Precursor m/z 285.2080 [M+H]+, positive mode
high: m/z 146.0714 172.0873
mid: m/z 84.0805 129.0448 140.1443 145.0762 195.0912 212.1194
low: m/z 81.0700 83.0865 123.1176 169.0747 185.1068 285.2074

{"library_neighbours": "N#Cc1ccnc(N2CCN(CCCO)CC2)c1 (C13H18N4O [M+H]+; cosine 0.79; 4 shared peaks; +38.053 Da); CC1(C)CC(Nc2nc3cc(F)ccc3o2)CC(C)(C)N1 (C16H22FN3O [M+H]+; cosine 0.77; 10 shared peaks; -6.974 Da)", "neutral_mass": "284.2001", "candidate_formulas": "C17H24N4 (+2.2 ppm), C7H22F2N10 (+3.6 ppm), C16H29ClN2 (-4.2 ppm); 7 CHNOPSFCl formulas within 10 ppm", "formula": "C17H24N4", "fragments": "195.0912 C13H11N2+; 172.0873 C10H10N3+; 146.0714 C8H8N3+", "diagnostic_ions": "84.0805 = tetrahydropyridinium (piperidine type)", "rdbe": "8", "groups": "secondary amine; benzene ring; piperidine; pyrimidine", "smiles": "CC1(C)CC(Nc2ncnc3ccccc23)CC(C)(C)N1", "instrument": "Bruker timsTOF Pro 2", "collision_energy": "40 eV", "ccs": "172.3"}
